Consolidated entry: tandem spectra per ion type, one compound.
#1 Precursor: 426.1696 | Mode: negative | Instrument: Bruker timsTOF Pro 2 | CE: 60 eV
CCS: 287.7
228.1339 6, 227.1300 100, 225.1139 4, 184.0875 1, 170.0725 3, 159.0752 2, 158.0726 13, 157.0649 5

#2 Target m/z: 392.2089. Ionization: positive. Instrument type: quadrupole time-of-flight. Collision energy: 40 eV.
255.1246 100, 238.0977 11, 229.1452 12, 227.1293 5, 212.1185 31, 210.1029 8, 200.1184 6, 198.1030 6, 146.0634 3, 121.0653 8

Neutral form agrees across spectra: 391.2002 from 426.1696 as [M+Cl]-, 391.2016 from 392.2089 as [M+H]+.
1. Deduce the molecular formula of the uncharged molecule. C22H25N5O2
2. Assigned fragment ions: from the [M+H]+ precursor, 255.1246 C14H15N4O+; 238.0977 C14H12N3O+; 229.1452 C13H17N4+; 212.1185 C13H14N3+; 121.0653 C8H9O+
3. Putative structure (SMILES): O=C(NCc1cccc(CO)c1)N1CCCC(c2n[nH]c(-c3ccccc3)n2)C1
